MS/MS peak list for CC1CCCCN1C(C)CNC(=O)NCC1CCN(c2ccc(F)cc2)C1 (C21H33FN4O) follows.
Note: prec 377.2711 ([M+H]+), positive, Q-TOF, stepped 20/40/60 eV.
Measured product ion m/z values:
ProductMz: 113.072 167.119 176.088 178.103 183.150 221.109 278.168 377.272
Relative: 10 9 13 11 100 11 20 56
assignment: [C5H9N2O+] [C9H15N2O+] [C11H11FN+] [C11H13FN+] [C10H19N2O+] [C12H14FN2O+] [C15H21FN3O+] [C21H34FN4O+]
CCS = 186.8
